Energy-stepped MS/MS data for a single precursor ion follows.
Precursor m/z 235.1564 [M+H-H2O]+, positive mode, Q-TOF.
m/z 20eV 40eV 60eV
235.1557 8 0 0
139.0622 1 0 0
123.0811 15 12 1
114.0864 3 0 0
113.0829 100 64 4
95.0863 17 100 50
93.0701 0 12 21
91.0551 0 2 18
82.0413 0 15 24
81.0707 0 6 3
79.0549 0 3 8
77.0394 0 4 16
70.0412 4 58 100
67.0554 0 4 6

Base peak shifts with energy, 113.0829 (C4H9N4+) first, then 70.0412 (C2H4N3+) at the top of the ramp.
Formula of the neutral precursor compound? C12H20N4O2
Structure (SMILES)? CN(Cc1nnc[nH]1)C(=O)CC1(O)CCCCC1
What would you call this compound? 2-(1-hydroxycyclohexyl)-N-methyl-N-[(4H-1,2,4-triazol-3-yl)methyl]acetamide
